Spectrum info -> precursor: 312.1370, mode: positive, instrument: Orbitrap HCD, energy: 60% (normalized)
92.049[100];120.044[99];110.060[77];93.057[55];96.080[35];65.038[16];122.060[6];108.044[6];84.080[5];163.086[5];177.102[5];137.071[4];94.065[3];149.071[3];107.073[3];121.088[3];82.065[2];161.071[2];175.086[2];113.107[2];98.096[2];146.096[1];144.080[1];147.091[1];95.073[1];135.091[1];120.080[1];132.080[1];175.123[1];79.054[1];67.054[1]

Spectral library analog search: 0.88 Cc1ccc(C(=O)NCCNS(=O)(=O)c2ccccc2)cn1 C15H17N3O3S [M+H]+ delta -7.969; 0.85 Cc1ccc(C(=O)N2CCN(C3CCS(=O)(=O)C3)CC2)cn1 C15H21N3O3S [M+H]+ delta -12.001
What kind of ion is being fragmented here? [M+H]+
Theoretical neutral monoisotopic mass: 311.1304
From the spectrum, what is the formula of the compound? C14H21N3O3S
What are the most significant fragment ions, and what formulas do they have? 120.044 C7H6NO+, 110.060 C6H8NO+, 96.080 C6H10N+, 93.057 C6H7N+, 92.049 C6H6N+
Which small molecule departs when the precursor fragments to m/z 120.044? C7H16N2O2S
Can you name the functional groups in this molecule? amide; sulfonamide; pyridine; piperidine
Structure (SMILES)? Cc1ncccc1C(=O)NCC1CCN(S(C)(=O)=O)CC1
